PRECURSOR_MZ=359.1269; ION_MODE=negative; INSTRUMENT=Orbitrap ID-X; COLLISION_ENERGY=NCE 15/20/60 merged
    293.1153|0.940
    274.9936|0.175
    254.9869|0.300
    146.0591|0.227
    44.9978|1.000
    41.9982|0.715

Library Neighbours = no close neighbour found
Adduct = [M+HCOO]-
Formula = C15H15FN6O
Fragments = 293.1153 C15H13N6O-; 146.0591 C7H6N4-; 41.9982 CNO-
Groups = urea, pyridine, pyrazole, aryl fluoride
Smiles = n1cc(NC(=O)NCc2ncccc2F)cc2c(C)nn(C)c12
